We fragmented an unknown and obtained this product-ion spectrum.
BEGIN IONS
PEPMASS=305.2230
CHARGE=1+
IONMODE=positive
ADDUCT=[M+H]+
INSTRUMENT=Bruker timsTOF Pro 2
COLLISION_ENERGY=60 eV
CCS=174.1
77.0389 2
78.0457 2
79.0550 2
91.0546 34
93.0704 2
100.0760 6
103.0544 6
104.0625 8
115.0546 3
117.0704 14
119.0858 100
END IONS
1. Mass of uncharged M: 304.2151
2. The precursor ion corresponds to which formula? C18H29N2O2+
3. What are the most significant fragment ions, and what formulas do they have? 119.0858 C9H11+, 117.0704 C9H9+, 104.0625 C8H8+, 103.0544 C8H7+, 91.0546 C7H7+
4. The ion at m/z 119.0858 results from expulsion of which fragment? C9H18N2O2
5. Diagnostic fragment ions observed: 100.0760 = methylene-morpholinium, 91.0546 = benzyl/tropylium, 77.0389 = phenyl
6. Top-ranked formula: C18H28N2O2
7. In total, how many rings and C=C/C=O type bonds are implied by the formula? 6
8. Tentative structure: CCc1ccc(CC(=O)NC(C)CCN2CCOCC2)cc1
9. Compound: 2-(4-ethylphenyl)-N-[4-(morpholin-4-yl)butan-2-yl]acetamide
